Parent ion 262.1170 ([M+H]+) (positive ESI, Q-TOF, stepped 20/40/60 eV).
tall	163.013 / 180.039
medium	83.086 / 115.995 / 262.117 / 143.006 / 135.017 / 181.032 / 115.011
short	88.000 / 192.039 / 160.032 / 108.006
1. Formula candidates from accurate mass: C11H14F3N3O (+3.2 ppm), C9H19N5S2 (+5.9 ppm), C8H15N5O5 (+9.2 ppm), C8H18F3N3OS (-9.7 ppm); 14 CHNOPSFCl formulas within 10 ppm
2. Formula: C11H14F3N3O
3. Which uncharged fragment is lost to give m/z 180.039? C6H10
4. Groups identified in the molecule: amide; imidazole; trifluoromethyl
5. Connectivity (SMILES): CC1(C)CCC1NC(=O)c1nc[nH]c1C(F)(F)F
